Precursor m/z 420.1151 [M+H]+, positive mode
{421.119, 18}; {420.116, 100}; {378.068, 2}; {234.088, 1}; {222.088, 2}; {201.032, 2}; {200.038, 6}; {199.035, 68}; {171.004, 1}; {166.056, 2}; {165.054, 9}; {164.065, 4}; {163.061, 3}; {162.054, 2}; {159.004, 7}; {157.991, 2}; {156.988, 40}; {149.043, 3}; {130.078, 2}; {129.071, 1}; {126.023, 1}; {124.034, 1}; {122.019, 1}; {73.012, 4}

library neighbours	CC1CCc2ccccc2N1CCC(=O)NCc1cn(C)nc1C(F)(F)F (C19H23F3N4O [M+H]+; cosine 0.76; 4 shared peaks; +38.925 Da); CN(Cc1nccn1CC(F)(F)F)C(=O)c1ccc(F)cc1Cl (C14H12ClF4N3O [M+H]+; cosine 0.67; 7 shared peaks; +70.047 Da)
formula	C20H22ClN3O3S
fragments	199.035 C10H12ClS+; 159.004 C7H8ClS+; 156.988 C7H6ClS+
smiles	c1(CNc2nnc(-c3cccc(OC)c3OC)o2)c(Cl)cccc1SC(C)C
instrument	Bruker timsTOF Pro 2
collision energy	20/40/60 eV combined
ccs	200.2
